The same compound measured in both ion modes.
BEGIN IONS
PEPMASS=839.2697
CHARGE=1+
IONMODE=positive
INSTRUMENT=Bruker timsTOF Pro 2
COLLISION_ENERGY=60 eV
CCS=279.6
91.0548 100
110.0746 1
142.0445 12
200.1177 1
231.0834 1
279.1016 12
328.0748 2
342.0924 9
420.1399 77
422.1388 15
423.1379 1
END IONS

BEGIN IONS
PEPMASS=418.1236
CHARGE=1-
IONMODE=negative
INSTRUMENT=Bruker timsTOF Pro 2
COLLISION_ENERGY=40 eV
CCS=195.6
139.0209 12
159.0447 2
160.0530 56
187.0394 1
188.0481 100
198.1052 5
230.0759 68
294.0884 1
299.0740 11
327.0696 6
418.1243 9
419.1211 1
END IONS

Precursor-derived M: 419.1312 from 839.2697 as [2M+H]+, 419.1309 from 418.1236 as [M-H]-.
Q: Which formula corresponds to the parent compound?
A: C23H21N3O3S
Q: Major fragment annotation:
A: from the [M-H]- precursor, 327.0696 C16H13N3O3S-, 230.0759 C12H12N3S-, 198.1052 C12H12N3-
Q: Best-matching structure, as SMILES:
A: Cc1c(O)ccc2c(CSc3nnc(C4CC4)n3Cc3ccccc3)cc(=O)oc12
